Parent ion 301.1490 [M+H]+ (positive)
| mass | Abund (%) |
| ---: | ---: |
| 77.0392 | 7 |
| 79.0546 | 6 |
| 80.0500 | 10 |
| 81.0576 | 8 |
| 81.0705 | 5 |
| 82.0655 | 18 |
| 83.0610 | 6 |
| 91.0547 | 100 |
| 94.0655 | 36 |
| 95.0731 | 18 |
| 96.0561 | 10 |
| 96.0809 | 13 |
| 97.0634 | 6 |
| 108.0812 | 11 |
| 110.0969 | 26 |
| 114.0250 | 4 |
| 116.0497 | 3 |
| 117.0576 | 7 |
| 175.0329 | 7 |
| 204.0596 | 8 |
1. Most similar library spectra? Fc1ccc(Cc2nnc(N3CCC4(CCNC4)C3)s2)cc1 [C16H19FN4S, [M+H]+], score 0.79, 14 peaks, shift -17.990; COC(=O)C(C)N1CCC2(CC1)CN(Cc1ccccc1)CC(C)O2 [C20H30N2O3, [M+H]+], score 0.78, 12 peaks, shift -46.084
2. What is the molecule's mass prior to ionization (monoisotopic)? 300.1409
3. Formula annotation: C16H20N4S
4. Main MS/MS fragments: 110.0969 C7H12N+; 94.0655 C6H8N+; 91.0547 C7H7+
5. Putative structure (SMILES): c1cccc(Cc2nnc(N3CC4CCN(C)C4C3)s2)c1
6. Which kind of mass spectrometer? Bruker timsTOF Pro 2
7. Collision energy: 60 eV
8. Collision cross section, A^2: 172.8
